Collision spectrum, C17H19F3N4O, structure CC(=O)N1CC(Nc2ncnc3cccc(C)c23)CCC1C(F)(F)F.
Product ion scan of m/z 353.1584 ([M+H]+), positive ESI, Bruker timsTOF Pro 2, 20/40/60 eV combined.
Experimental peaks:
Product m/z | Intensity (%) | Annotation
85.045 | 2 | 
124.037 | 3 | C4H5F3N+
132.063 | 5 | C6H8F2N+
143.061 | 7 | C9H7N2+
152.069 | 86 | C6H9F3N+
160.088 | 26 | 
194.079 | 11 | C8H11F3NO+
311.148 | 3 | C15H18F3N4+
353.159 | 100 | C17H20F3N4O+
